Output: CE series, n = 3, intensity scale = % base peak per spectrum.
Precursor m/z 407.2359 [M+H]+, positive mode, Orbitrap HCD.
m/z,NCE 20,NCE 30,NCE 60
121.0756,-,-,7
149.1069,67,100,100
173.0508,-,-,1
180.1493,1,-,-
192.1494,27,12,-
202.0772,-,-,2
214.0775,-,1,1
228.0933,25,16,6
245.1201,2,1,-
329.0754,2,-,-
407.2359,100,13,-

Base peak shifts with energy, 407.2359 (C23H28FN6+) first, then 149.1069 (C9H13N2+) at the top of the ramp.
Question: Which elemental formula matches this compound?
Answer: C23H27FN6
Question: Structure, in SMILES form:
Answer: CN(Cc1c2c(nn1C)CCCC2)C1CN(c2ccc(-c3ccc(F)cc3)nn2)C1
